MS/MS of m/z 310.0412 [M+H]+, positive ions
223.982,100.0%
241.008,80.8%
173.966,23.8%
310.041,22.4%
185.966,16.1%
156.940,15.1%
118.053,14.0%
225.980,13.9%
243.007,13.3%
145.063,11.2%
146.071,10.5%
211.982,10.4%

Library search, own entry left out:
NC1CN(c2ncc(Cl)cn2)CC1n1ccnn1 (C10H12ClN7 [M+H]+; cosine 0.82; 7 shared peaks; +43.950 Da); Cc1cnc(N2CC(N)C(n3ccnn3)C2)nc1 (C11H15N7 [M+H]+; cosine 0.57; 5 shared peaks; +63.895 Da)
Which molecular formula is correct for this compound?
C10H12BrN7
Can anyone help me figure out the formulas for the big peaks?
241.008 C8H10BrN4+; 223.982 C8H7BrN3+; 173.966 C4H5BrN3+
Functional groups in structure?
primary amine, pyrrolidine, pyrimidine, aryl bromide
Top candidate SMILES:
NC1CN(c2ncc(Br)cn2)CC1n1ccnn1
So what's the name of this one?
(3R,4S)-1-(5-bromopyrimidin-2-yl)-4-(1H-1,2,3-triazol-1-yl)pyrrolidin-3-amine
Instrument:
Bruker timsTOF Pro 2
CE:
stepped 20/40/60 eV
CCS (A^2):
163.3
